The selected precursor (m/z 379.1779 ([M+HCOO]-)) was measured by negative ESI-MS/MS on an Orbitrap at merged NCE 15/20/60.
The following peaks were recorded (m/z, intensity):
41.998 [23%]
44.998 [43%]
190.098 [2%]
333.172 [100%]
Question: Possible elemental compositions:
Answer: C20H22N4O (+1.0 ppm), C16H27FO6 (+1.6 ppm), C10H20F2N10O (+2.2 ppm), C8H25F2N8O2P (-2.7 ppm); 16 CHNOPSFCl formulas within 5 ppm
Question: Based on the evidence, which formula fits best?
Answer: C20H22N4O
Question: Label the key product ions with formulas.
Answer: 333.172 C20H21N4O-; 41.998 CNO-
Question: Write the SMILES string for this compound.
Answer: c1cccc2[nH]cc(CCNC(=O)c3ccc(NCC4CC4)nc3)c12
Question: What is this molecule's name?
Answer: 6-[(cyclopropylmethyl)amino]-N-[2-(1H-indol-3-yl)ethyl]pyridine-3-carboxamide
